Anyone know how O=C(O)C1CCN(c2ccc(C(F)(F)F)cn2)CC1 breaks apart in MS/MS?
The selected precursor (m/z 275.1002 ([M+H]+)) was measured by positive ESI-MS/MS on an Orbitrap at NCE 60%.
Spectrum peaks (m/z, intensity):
[55.0542,0.11]
[67.0542,0.08]
[163.0478,0.04]
[164.0318,0.20]
[175.0479,1.00]
[201.0634,0.29]
[227.0792,0.06]
[229.0949,0.05]
